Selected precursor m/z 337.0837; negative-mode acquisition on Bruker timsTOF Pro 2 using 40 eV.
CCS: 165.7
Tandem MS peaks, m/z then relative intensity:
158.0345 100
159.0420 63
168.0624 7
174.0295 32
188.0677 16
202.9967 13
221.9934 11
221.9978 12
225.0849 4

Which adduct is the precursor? [M-H]-. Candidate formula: C13H17F3N2O3S. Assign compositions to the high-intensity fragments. 159.0420 C8H6F3-, 158.0345 C8H5F3-. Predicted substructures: amide; sulfonamide; benzene ring; trifluoromethyl. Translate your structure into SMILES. CCN(CC(=O)NC)S(=O)(=O)c1ccc(C)c(C(F)(F)F)c1.
